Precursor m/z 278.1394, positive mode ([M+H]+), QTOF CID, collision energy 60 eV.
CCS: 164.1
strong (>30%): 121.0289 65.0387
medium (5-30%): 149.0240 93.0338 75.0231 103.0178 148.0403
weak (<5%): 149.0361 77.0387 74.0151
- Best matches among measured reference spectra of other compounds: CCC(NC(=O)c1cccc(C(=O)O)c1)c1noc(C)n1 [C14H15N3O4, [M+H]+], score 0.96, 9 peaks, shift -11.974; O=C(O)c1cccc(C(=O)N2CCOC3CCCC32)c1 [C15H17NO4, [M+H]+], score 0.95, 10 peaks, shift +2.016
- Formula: C15H19NO4
- Deduce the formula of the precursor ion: C15H20NO4+
- Structure, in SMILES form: CCN(CC1CCCO1)C(=O)c1cccc(C(=O)O)c1
